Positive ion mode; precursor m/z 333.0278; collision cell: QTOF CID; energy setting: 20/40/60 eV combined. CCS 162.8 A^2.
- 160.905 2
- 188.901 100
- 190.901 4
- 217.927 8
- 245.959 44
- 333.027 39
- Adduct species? [M+H]+
- Formula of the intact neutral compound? C12H17BrN2O2S
- For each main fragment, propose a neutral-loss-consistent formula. 245.959 C8H9BrNOS+, 217.927 C6H5BrNOS+, 188.901 C5H2BrOS+
- Determine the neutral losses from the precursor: C4H9NO (morpholine) to 245.959
- Which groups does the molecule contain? amide, tertiary amine, morpholine, thiophene, aryl bromide
- SMILES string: O=C(NCCCN1CCOCC1)c1sccc1Br
